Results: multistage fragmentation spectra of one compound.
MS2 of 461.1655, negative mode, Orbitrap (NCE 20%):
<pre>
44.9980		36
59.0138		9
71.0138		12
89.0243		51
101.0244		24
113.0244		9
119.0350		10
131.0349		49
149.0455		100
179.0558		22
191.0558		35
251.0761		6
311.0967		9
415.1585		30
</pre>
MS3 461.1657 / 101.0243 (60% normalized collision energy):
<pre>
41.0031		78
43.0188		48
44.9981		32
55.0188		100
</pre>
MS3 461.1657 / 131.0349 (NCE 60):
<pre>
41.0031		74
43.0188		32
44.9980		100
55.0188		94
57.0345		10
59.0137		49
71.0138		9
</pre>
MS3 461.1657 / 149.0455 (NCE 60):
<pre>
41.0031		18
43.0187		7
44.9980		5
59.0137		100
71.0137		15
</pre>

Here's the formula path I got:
C20H29O12-, minus C16H24O9 gives C4H5O3-
C20H29O12-, minus C15H22O8 gives C5H7O4-
C20H29O12-, minus C15H20O7 gives C5H9O5-
- Adduct: [M+HCOO]-
- Formula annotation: C19H28O10
- Identify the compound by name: 2-Phenylethyl beta-primeveroside
- Deduced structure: OC1COC(OCC2OC(OCCc3ccccc3)C(O)C(O)C2O)C(O)C1O
